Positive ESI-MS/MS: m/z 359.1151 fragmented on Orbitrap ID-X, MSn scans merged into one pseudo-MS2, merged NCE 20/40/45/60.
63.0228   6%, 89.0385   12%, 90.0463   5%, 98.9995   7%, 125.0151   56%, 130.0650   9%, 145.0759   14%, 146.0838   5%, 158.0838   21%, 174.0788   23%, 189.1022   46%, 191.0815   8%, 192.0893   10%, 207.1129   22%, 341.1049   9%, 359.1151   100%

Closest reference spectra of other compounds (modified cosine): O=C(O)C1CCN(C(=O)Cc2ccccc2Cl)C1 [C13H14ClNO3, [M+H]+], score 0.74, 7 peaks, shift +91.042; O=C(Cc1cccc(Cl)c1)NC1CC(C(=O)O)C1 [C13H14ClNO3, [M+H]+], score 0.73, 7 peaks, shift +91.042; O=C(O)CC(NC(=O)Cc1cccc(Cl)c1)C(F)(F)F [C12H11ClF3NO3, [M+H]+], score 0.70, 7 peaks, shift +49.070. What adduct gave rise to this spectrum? [M+H]+. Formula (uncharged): C19H19ClN2O3. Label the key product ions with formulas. 207.1129 C11H15N2O2+, 192.0893 C10H12N2O2+, 189.1022 C11H13N2O+, 174.0788 C10H10N2O+, 158.0838 C10H10N2+, 145.0759 C9H9N2+, 125.0151 C7H6Cl+, 89.0385 C7H5+. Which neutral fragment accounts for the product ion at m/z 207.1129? C8H5ClO. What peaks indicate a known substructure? 125.0151 = chlorobenzyl. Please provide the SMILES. COc1ccc(NC(=O)Cc2ccc(Cl)cc2)cc1N1CCCC1=O.
